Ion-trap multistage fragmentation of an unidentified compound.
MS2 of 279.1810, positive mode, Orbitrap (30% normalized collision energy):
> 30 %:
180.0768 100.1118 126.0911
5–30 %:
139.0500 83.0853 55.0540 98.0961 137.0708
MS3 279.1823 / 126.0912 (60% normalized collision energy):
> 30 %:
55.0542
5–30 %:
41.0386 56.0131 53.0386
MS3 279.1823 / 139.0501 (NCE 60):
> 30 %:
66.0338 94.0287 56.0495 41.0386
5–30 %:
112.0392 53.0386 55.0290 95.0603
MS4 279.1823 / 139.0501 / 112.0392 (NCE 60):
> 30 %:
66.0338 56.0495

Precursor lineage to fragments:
C14H23N4O2+, minus C7H11N3O gives C7H12NO+
1. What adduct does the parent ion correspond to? [M+H]+
2. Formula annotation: C14H22N4O2
3. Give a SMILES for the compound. Cc1nnc(C2CC(NC(=O)N3CCCCCC3)C2)o1
